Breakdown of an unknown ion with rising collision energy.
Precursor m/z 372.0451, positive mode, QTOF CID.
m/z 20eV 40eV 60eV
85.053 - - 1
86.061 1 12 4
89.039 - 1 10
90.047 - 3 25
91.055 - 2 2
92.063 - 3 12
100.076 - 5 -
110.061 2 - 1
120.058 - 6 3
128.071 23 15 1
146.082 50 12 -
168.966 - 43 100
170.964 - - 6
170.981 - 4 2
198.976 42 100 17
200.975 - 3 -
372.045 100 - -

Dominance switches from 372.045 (C15H19BrNO5+) to 168.966 (C7H6Br+) across the collision energy range.
{"adduct": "[M+H]+", "fragments": "198.976 C8H8BrO+, 168.966 C7H6Br+, 146.082 C6H12NO3+, 128.071 C6H10NO2+, 92.063 C7H8+, 90.047 C7H6+, 86.061 C4H8NO+", "formula": "C15H18BrNO5", "smiles": "COc1ccc(Br)cc1CC(=O)N1CCOC(CC(=O)O)C1"}
